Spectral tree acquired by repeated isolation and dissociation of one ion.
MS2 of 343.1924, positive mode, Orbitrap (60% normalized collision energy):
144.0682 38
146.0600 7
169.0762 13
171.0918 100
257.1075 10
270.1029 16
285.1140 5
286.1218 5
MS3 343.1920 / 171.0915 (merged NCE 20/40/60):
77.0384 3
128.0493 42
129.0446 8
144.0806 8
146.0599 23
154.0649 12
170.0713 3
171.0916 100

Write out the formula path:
C22H23N4+, minus C11H12N2 gives C11H11N2+
{"adduct": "[M+H]+", "formula": "C22H22N4", "smiles": "CCn1c(=NN=c2ccc3ccccc3n2CC)ccc2ccccc21"}
